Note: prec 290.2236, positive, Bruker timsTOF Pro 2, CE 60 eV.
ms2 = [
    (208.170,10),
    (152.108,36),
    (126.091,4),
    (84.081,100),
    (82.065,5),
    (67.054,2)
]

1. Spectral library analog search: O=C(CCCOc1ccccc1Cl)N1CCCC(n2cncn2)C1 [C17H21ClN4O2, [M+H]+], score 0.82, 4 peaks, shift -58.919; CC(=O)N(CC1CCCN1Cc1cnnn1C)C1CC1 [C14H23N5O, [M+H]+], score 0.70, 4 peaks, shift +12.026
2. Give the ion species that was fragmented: [M+H]+
3. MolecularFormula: C17H27N3O
4. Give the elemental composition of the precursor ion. C17H28N3O+
5. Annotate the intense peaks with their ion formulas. 208.170 C13H22NO+; 152.108 C9H14NO+; 126.091 C7H12NO+; 84.081 C5H10N+; 82.065 C5H8N+
6. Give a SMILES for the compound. C1(C)(C)CC(CC(=O)N2CCCC2Cn2ccnc2C)C1
7. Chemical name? 2-(3,3-dimethylcyclobutyl)-1-{2-[(2-methyl-1H-imidazol-1-yl)methyl]pyrrolidin-1-yl}ethan-1-one
